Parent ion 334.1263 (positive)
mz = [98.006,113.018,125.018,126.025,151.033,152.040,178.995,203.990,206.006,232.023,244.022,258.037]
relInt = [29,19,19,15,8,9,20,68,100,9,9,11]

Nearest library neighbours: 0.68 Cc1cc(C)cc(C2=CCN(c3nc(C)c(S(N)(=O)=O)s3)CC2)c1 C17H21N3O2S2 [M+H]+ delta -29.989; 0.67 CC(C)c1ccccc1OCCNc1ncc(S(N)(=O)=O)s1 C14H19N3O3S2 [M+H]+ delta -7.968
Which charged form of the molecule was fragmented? [M+H]+
Neutral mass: 333.1181
Predicted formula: C13H23N3O3S2
Main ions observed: 125.018 C5H5N2S+; 113.018 C4H5N2S+; 98.006 C4H4NS+
Which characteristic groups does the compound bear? alcohol, sulfonamide, piperidine, thiazole
Elucidated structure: Cc1nc(N2CCC(C(C)(C)C)C(O)C2)sc1S(N)(=O)=O
Compound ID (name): 2-(4-tert-butyl-3-hydroxypiperidin-1-yl)-4-methyl-1,3-thiazole-5-sulfonamide
MS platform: Bruker timsTOF Pro 2
Energy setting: 60 eV
Collision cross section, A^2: 178.6
